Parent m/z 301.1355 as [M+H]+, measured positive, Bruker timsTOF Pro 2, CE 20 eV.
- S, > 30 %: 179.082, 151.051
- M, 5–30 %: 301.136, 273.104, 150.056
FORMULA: C17H17FN2O2
PRECURSOR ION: C17H18FN2O2+
NEUTRAL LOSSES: C2H4 (ethylene) to 273.104
RDBE: 10
NAME: 2-ethoxy-5-[2-(4-fluorophenyl)azetidine-1-carbonyl]pyridine
SMILES: CCOc1ccc(C(=O)N2CCC2c2ccc(F)cc2)cn1
